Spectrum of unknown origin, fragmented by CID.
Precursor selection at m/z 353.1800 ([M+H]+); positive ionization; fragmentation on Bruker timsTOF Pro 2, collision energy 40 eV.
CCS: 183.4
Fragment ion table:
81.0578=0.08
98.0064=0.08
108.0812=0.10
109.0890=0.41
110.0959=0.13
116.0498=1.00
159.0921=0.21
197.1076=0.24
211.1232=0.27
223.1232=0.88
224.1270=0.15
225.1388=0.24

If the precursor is [M+H]+, then M = 353.1800 - 1.0073 = 352.1727 Da.
There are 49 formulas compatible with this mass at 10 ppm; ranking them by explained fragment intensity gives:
C20H24N4S +1.6 ppm, 93%
C22H25ClN2 +6.0 ppm, 90%
C22H22F2N2 -6.8 ppm, 90%
C20H21FN4O +7.9 ppm, 90%
Fragment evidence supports C20H24N4S and C22H25ClN2 equally; accepted formula C20H24N4S at +1.6 ppm with RDBE 11.
Given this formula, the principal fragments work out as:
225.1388 C15H17N2+, loss of C5H8N2S
223.1232 C15H15N2+, loss of C5H10N2S
211.1232 C14H15N2+, loss of C6H10N2S
116.0498 C8H6N+, loss of C12H19N3S
109.0890 C7H11N+, loss of C13H14N3S
Assign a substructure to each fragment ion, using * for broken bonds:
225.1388 *C1CC12CCN(Cc1ccc(C#N)cc1)CC2
223.1232 *C1CC12CCN(Cc1ccc(C#N)cc1)CC2
211.1232 *CC1(*)CCN(Cc2ccc(C#N)cc2)CC1
116.0498 *Cc1ccc(C#N)cc1
Correct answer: CN(Cc1nccs1)C1CC12CCN(Cc1ccc(C#N)cc1)CC2 with formula C20H24N4S
Be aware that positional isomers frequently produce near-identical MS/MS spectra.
